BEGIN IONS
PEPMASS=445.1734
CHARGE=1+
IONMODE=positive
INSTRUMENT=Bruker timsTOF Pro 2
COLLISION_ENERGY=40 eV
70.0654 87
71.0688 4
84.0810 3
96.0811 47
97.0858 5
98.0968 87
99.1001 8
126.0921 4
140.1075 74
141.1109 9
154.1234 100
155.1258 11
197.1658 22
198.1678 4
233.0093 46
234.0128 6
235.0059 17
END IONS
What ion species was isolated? [M+H]+
Proposed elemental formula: C19H24ClF3N6O
2D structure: C1OCCN(C2CCN(Cc3nnnn3-c3ccc(Cl)cc3C(F)(F)F)CC2)C1C
